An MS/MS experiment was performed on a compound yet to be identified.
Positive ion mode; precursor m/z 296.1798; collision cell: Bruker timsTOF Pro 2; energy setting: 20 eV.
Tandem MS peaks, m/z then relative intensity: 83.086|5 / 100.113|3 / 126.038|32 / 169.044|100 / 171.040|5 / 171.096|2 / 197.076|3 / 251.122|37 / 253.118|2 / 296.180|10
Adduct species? [M+H]+
Molecular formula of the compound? C15H25N3OS
Molecular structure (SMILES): CN(C)C(CNC(=O)NC(C)(C)C1CC1)c1cccs1
